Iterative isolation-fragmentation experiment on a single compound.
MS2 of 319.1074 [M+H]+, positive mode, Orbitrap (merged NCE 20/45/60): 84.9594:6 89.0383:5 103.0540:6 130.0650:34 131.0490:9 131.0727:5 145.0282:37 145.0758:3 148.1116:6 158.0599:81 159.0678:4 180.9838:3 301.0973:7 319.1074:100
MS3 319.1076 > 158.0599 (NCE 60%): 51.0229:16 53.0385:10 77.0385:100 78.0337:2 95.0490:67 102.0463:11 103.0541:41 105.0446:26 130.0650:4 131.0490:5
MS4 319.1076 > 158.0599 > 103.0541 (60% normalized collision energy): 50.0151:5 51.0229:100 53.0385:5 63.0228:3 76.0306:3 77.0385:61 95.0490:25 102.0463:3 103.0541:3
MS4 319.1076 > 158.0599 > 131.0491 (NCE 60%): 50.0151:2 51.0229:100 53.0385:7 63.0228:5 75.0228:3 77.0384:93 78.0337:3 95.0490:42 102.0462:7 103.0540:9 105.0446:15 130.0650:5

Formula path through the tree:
C19H15N2O3+ -(C9H7NO2)-> C10H8NO+ -(C2HNO)-> C8H7+
C19H15N2O3+ -(C9H7NO2)-> C10H8NO+ -(CHN)-> C9H7O+
Formula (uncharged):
C19H14N2O3
What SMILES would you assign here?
O=C(NCc1ccc(-c2ccco2)nc1)c1cc2ccccc2o1
